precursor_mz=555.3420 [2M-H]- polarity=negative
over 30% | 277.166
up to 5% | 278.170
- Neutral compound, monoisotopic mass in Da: 278.1743
- Predicted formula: C14H22N4O2
- how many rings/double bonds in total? 6
- Which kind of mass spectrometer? Bruker timsTOF Pro 2
- Collision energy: 20 eV
- CCS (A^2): 230.2
